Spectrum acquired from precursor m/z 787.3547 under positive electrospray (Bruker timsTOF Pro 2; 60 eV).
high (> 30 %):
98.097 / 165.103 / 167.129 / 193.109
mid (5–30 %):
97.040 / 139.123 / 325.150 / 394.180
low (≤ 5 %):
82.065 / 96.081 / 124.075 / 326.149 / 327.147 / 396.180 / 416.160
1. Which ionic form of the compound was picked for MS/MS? [2M+H]+
2. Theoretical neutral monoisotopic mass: 393.1732
3. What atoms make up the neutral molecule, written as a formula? C19H25ClFN5O
4. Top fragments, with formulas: 193.109 C9H13N4O+; 167.129 C8H15N4+; 139.123 C8H15N2+; 98.097 C6H12N+; 97.040 C4H5N2O+
5. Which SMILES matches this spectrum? CC(C)(CNC(=O)N1CCC(Cn2ccnn2)CC1)c1ccc(F)cc1Cl
6. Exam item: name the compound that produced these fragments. N-[2-(2-chloro-4-fluorophenyl)-2-methylpropyl]-4-[(1H-1,2,3-triazol-1-yl)methyl]piperidine-1-carboxamide
